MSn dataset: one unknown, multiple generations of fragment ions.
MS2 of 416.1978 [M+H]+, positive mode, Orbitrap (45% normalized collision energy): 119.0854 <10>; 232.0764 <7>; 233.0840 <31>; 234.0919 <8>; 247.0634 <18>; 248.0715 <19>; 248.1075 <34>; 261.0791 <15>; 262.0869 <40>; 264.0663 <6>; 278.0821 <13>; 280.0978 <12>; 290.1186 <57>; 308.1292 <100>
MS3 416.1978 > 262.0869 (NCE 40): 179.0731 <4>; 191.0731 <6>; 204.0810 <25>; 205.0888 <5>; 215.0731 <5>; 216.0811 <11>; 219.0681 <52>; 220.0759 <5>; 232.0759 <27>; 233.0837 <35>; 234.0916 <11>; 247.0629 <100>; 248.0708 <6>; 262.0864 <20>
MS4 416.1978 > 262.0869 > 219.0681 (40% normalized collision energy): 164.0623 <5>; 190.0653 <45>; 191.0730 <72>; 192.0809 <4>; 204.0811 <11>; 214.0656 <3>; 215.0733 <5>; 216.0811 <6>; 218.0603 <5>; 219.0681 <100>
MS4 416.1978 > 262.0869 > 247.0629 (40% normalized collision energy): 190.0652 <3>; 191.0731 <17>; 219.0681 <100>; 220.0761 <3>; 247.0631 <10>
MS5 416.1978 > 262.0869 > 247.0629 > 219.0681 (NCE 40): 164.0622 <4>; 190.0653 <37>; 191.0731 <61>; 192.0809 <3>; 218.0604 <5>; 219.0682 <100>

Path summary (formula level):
C25H26N3O3+ -(C8H14N2O)-> C17H12NO2+ -(C2H3O)-> C15H9NO+
C25H26N3O3+ -(C8H14N2O)-> C17H12NO2+ -(CH3)-> C16H9NO2+ -(CO)-> C15H9NO+
1. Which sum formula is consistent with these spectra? C25H25N3O3
2. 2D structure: CCOc1cc(C(Nc2cc(C)ccn2)c2ccc3cccnc3c2O)ccc1OC
